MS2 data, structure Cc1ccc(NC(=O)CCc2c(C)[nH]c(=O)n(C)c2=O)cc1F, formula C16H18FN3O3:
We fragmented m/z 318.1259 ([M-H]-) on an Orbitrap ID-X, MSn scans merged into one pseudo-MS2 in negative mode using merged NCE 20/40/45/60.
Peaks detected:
ProductMz | 41.0030 | 41.9983 | 54.0348 | 82.0297 | 94.0298 | 103.0427 | 104.0505 | 124.0565 | 136.0403 | 139.0510 | 151.0510 | 193.0614 | 318.1248
Height | 5 | 15 | 27 | 5 | 5 | 4 | 9 | 99 | 4 | 80 | 12 | 35 | 100
annotation | C2HO- | CNO- | C3H4N- | - | - | C7H5N- | C7H6N- | C7H7FN- | C7H6NO2- | C6H7N2O2- | C7H7N2O2- | C9H9N2O3- | C16H17FN3O3-
